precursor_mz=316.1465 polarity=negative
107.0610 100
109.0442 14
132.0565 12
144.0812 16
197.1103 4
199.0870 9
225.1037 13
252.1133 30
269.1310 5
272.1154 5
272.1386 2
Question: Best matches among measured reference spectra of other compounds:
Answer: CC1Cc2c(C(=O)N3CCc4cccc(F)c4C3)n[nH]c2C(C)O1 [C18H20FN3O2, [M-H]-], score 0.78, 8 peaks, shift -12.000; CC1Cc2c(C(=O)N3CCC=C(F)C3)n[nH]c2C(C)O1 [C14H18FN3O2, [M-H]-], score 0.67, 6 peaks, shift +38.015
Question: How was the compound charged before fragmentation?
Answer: [M-H]-
Question: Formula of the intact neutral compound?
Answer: C17H20FN3O2
Question: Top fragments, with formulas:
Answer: 252.1133 C15H14N3O-, 109.0442 C7H6F-, 107.0610 C6H7N2-
Question: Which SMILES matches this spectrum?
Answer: Cc1ccc(F)c(CNC(=O)c2n[nH]c3c2CC(C)OC3C)c1
Question: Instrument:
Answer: Bruker timsTOF Pro 2
Question: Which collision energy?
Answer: 40 eV
Question: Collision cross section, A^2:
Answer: 191.7
